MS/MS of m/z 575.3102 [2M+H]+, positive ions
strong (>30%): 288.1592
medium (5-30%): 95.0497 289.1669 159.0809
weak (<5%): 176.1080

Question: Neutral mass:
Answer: 287.1521
Question: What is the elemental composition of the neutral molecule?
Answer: C17H21NO3
Question: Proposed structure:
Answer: c1(OC)cccc(C2CC(O)CN2C(=O)C=C2CCC2)c1
Question: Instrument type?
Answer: Bruker timsTOF Pro 2
Question: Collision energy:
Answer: stepped 20/40/60 eV
Question: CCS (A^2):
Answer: 237.8
